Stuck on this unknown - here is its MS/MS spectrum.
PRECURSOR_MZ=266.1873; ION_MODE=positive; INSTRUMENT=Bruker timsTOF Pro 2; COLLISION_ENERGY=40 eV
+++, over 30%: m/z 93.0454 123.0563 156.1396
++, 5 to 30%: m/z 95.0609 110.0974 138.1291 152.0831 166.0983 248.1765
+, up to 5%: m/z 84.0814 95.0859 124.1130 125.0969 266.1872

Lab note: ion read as [M+H]+, so M = 266.1873 - 1.0073 = 265.1800 Da.
With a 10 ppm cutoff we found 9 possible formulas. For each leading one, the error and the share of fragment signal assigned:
C11H24FN3O3 -0.6 ppm, 14%
C12H28NO3P -2.5 ppm, 14%
C14H23N3O2 +3.8 ppm, 97%
C11H27N3O2S -9.0 ppm, 14%
C9H21F2N7 -9.9 ppm, 9%
Preferred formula C14H23N3O2 -- +3.8 ppm, RDBE 5, strongest fragment support.
Working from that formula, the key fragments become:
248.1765 C14H22N3O+, loss of water (H2O)
156.1396 C9H18NO+, loss of C5H6N2O
138.1291 C9H16N+, loss of C5H8N2O2
123.0563 C6H7N2O+, loss of C8H17NO
110.0974 C7H12N+, loss of C7H12N2O2
95.0609 C5H7N2+, loss of C9H17NO2
93.0454 C5H5N2+, loss of C9H19NO2
Structural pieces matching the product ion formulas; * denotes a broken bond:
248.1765 *C1CCN(Cc2nccnc2OC)CC(C)(C)C1
156.1396 *CN1CCC(O)CC(C)(C)C1
138.1291 *CN1CCC(*)CC(C)(C)C1
123.0563 *Cc1nccnc1OC
The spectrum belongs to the C14H23N3O2 compound COc1nccnc1CN1CCC(O)CC(C)(C)C1.
